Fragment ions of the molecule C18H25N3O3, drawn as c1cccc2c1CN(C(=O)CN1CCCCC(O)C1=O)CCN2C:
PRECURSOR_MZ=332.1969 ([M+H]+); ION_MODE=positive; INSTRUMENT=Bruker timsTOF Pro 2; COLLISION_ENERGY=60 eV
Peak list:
67.055: 9;
70.066: 26;
79.055: 2;
85.065: 43;
86.096: 3;
91.055: 3;
96.082: 12;
105.071: 3;
114.092: 100;
118.063: 2;
120.081: 6;
121.088: 4;
131.074: 11;
134.097: 17;
142.087: 6;
146.097: 11;
170.082: 3
